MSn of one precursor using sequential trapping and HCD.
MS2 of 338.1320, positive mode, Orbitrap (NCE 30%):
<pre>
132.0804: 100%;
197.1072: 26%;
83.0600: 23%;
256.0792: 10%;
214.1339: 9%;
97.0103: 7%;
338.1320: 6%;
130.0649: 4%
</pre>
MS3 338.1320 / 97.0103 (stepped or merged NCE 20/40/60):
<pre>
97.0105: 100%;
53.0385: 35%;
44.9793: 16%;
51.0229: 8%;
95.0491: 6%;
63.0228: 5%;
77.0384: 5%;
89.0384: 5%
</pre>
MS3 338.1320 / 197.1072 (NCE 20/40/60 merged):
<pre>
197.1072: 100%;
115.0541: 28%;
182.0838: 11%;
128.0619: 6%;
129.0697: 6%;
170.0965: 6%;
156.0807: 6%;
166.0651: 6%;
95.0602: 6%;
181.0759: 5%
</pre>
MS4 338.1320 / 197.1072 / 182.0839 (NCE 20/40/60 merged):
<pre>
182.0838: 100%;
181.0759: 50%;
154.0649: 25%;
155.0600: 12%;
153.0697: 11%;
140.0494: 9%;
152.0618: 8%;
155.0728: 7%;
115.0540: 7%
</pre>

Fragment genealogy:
C19H20N3OS+, minus C14H15N3O gives C5H5S+
C19H20N3OS+, minus C6H7NOS gives C13H13N2+, minus CH3 gives C12H10N2+
1. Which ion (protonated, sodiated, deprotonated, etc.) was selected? [M+H]+
2. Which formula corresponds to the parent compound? C19H19N3OS
3. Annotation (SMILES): c1(CC(=O)N2Cc3ccccc3C(c3cnn(C)c3)C2)cccs1
